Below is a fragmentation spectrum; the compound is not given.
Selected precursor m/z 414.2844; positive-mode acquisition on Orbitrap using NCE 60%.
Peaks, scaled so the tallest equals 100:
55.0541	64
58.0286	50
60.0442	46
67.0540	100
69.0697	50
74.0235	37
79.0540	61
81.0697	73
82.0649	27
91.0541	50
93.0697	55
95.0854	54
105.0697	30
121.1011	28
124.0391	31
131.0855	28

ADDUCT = [M+H-H2O]+
NEUTRAL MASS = 431.2883
PRECURSOR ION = C22H40NO6+
FORMULA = C22H41NO7
RDBE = 3
GROUPS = carboxylic acid; amide; alcohol
SMILES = CCCCCCC(O)CCCCCCC=CC(O)C(O)C(O)C(NC(C)=O)C(=O)O
NAME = Sphingofungin D
